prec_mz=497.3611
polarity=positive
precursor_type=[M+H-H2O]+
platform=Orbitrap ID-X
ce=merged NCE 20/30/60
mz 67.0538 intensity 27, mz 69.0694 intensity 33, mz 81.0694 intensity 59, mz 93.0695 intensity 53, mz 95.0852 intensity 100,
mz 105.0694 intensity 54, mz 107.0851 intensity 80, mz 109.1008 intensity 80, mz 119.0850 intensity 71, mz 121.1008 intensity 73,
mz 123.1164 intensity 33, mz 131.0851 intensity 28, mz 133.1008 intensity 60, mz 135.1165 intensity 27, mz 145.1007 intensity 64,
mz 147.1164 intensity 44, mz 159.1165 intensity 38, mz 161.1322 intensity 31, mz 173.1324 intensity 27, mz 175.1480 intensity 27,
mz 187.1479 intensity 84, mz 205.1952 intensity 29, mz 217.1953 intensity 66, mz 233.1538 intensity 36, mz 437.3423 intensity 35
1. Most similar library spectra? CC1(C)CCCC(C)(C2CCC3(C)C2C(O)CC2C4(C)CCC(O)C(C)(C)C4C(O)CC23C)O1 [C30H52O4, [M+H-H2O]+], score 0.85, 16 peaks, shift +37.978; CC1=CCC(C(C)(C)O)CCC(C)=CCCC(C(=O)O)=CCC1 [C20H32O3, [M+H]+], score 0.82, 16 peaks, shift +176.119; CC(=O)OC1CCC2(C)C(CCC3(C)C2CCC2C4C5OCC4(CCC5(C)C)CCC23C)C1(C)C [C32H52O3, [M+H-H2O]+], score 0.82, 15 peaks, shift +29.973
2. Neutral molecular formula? C32H50O5
3. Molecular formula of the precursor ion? C32H49O4+
4. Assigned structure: CC(=O)OC1CCC2(C)C(CCC3(C)C2C(O)C=C2C4C(C)C(C)CCC4(C)CCC23C)C1(C)C(=O)O
5. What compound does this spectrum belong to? 3-O-acetyl-11-hydroxy-beta-boswellic acid
6. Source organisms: Boswellia sacra
